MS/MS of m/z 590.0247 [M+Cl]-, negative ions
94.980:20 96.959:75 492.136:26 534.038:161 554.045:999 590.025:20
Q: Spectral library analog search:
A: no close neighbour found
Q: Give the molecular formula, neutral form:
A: C22H17Cl2F6N3O3
Q: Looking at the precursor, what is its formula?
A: C22H17Cl3F6N3O3-
Q: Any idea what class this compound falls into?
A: Benzenoids > Benzene and substituted derivatives > Benzoic acids and derivatives
Q: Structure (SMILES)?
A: Cc1cc(C2=NOC(c3cc(Cl)cc(Cl)c3)(C(F)(F)F)C2)ccc1C(=O)NCC(=O)NCC(F)(F)F
Q: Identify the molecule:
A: Fluralaner
Q: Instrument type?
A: Orbitrap ID-X
Q: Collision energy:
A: NCE 20
